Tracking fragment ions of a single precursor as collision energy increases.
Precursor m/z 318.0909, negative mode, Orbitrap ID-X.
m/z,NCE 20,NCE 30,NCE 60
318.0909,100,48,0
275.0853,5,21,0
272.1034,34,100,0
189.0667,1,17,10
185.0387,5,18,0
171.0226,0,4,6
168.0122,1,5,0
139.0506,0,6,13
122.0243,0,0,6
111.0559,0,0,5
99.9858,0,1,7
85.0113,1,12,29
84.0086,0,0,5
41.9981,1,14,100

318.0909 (C15H16N3O3S-) rules the low-energy spectrum, and 41.9981 (CNO-) rules the high-energy one.
ADDUCT: [M-H]-
FORMULA: C15H17N3O3S
SMILES: O=C(CN1C(=O)NC2(CCSC2)C1=O)NCc1ccccc1
